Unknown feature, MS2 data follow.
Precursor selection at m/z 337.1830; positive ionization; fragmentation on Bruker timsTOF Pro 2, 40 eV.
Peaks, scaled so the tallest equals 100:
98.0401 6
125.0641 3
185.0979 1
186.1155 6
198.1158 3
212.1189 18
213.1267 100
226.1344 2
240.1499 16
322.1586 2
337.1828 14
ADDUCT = [M+H]+
NEUTRAL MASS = 336.1750
FRAGMENTS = 240.1499 C15H18N3+, 213.1267 C13H15N3+, 212.1189 C13H14N3+, 186.1155 C12H14N2+, 98.0401 C5H5FN+
FORMULA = C20H21FN4
GROUPS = aniline nitrogen; benzene ring; pyridine; imidazole; aryl fluoride
SMILES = CC(Nc1ccc(-c2cn3c(n2)CCCC3)cc1)c1ccncc1F
NAME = N-[1-(3-fluoropyridin-4-yl)ethyl]-4-{5H,6H,7H,8H-imidazo[1,2-a]pyridin-2-yl}aniline
